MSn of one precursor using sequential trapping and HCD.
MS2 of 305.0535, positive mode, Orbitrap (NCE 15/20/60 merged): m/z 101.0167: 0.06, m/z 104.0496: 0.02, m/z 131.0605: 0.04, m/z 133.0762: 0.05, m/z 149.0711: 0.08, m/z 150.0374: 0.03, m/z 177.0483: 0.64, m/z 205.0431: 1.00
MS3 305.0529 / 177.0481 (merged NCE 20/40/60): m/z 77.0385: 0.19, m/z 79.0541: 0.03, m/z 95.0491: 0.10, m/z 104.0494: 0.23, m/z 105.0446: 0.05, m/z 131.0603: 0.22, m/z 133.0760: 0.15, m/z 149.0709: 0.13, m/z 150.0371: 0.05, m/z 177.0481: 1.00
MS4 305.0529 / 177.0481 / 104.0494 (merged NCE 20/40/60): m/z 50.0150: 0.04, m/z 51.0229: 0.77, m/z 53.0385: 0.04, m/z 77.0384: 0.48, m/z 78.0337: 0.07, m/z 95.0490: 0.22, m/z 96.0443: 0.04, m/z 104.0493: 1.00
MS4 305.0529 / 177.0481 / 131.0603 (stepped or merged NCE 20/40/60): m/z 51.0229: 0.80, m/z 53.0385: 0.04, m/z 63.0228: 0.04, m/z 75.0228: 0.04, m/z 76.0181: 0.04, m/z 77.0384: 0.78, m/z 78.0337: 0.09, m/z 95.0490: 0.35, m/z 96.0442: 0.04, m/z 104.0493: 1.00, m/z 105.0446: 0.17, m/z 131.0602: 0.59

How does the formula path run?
C13H13N4OS2+, minus C4H4N2OS gives C9H9N2S+, minus C2H3NS gives C7H6N+
C13H13N4OS2+, minus C4H4N2OS gives C9H9N2S+, minus CH2S gives C8H7N2+
Question: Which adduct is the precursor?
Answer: [M+H]+
Question: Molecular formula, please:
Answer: C13H12N4OS2
Question: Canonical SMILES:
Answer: Cc1cc(C)c(C#N)c(SCC(=O)Nc2nccs2)n1
